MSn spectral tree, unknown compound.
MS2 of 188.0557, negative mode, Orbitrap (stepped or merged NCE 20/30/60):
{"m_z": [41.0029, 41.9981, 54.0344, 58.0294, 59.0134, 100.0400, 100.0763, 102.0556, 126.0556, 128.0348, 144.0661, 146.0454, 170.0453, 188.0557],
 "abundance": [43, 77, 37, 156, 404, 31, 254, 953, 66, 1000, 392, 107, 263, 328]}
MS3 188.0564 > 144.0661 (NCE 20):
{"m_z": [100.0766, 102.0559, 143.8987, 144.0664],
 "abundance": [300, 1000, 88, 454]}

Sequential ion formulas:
C7H10NO5- -(CO2)-> C6H10NO3-
adduct	[M-H]-
formula	C7H11NO5
np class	Amino acids and Peptides > Small peptides
smiles	CC(=O)NC(CCC(=O)O)C(=O)O
name	N-Acetyl-L-glutamic acid
